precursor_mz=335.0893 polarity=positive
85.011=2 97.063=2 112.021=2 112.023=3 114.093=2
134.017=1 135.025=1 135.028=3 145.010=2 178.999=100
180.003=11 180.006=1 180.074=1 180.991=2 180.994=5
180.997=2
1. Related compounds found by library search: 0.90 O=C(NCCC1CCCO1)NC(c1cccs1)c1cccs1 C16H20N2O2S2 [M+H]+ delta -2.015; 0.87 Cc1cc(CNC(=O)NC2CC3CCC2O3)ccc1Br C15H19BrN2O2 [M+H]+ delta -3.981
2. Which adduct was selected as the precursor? [M+H]+
3. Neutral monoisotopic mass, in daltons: 334.0810
4. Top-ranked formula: C16H18N2O2S2
5. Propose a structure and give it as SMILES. O=C(NC(c1cccs1)c1cccs1)NC1CC2CCC1O2
6. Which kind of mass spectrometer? Bruker timsTOF Pro 2
7. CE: 40 eV
8. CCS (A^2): 173.5
